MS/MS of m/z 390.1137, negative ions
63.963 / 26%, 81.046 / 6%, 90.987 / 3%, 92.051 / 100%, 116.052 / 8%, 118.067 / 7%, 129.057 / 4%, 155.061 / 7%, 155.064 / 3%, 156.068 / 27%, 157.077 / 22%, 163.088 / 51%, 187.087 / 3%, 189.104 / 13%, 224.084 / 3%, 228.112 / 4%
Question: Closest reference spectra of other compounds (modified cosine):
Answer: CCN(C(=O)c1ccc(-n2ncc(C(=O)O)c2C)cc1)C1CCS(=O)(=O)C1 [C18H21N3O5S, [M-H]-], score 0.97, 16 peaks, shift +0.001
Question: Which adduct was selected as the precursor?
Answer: [M+Cl]-
Question: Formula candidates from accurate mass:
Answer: C18H18FN5O2 (-0.4 ppm), C10H22FN7O4S (+1.4 ppm), C13H19ClFN9 (+2.0 ppm), C17H23ClFN3O2 (-5.6 ppm), C10H23ClFN9S (-7.5 ppm); 55 CHNOPSFCl formulas within 10 ppm
Question: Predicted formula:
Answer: C18H18FN5O2
Question: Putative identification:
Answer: 5-({4-[(3-fluoropyridin-4-yl)methoxy]-3-methoxyphenyl}methyl)pyrimidine-2,4-diamine
Question: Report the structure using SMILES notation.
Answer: n1ccc(COc2ccc(Cc3cnc(N)nc3N)cc2OC)c(F)c1
Question: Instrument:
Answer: Bruker timsTOF Pro 2
Question: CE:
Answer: 60 eV
Question: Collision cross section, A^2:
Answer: 210.4
